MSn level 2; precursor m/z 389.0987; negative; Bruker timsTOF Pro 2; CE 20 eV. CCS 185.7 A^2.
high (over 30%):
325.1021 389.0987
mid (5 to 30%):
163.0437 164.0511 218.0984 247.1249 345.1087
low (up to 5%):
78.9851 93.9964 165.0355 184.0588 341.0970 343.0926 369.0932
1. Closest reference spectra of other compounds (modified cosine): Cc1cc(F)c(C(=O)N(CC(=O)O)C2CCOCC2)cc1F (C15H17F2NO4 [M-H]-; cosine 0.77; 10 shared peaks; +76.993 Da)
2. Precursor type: [M-H]-
3. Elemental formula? C16H20F2N2O5S
4. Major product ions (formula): 345.1087 C15H19F2N2O3S-, 341.0970 C15H18FN2O4S-, 325.1021 C15H18FN2O3S-, 247.1249 C14H16FN2O-, 218.0984 C13H13FNO-
5. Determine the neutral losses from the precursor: CO2 (carbon dioxide) to 345.1087
6. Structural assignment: C1(N(CC(=O)O)C(=O)c2cc(C)c(F)cc2F)CCN(S(C)(=O)=O)CC1
